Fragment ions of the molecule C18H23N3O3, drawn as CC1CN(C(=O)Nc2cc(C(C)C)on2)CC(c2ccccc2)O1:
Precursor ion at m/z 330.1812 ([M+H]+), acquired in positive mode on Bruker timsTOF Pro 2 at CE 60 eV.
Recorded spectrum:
77.0391 46
79.0547 26
91.0547 91
103.0547 100
105.0702 56
117.0576 18
118.0658 41
128.0605 53
130.0656 57
131.0738 21
153.0660 19
CCS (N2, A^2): 186.9
